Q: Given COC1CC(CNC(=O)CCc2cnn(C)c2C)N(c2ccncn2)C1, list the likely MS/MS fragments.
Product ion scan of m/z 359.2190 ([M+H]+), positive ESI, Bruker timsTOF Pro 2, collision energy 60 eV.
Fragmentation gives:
80.0500:3; 82.0656:11; 96.0557:5; 108.0563:7; 109.0768:100; 119.0607:3;
120.0561:46; 122.0715:3; 132.0564:5; 133.0760:4; 134.0715:6; 136.0513:3;
137.0587:8; 152.0821:5; 160.0878:36; 192.1138:32
